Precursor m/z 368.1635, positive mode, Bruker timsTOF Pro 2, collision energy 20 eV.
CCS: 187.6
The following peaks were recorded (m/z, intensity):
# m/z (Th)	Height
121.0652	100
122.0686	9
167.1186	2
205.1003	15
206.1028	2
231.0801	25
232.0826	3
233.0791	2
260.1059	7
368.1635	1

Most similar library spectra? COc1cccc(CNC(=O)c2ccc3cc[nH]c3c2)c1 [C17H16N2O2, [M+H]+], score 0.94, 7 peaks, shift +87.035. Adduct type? [M+H]+. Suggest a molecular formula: C17H25N3O4S. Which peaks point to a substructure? 121.0652 = methoxybenzyl. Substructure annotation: methoxy, sulfonamide, urea, benzene ring, pyrrolidine. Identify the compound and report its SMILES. c1(CNC(=O)N2CCC(S(=O)(=O)N3CCCC3)C2)ccc(OC)cc1.
